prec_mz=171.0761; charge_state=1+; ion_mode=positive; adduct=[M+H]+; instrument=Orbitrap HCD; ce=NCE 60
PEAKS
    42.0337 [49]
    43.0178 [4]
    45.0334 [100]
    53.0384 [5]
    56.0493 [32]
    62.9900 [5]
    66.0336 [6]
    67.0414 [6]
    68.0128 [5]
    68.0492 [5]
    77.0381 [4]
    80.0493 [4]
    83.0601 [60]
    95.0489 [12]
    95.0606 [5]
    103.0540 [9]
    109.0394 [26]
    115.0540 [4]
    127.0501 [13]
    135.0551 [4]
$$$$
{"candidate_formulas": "C5H12F2N2S (-0.6 ppm), C7H10N2O3 (-1.9 ppm)", "formula": "C7H10N2O3", "smiles": "Cc1nn(CCO)cc1C(=O)O"}
